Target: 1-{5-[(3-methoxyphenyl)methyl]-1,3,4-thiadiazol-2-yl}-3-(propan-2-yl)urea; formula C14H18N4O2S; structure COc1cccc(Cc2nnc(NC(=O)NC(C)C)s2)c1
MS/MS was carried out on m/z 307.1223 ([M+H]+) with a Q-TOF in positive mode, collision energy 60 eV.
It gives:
Minor, up to 5% | 104.0496, 146.0608, 152.0278, 178.0439 [C8H8N3S+]
Intermediate, 5 to 30% | 75.0013, 77.0386 [C6H5+], 78.0462 [C6H6+], 106.0419, 114.0119 [C3H4N3S+], 132.0449, 138.0132, 147.0691, 165.0253
Dominant, over 30% | 91.0547 [C7H7+], 121.0652 [C8H9O+]
